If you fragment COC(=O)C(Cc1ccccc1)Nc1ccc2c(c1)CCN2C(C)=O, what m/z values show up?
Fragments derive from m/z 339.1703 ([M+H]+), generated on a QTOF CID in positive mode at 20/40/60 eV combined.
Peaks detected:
Dominant [>30%]	133.077 [C8H9N2+]	134.084 [C8H10N2+]	176.095 [C10H12N2O+]
Intermediate [5-30%]	279.149 [C18H19N2O+]	339.171 [C20H23N2O3+]
Minor [<5%]	116.050 [C8H6N+]
Ion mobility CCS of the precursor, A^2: 183.9
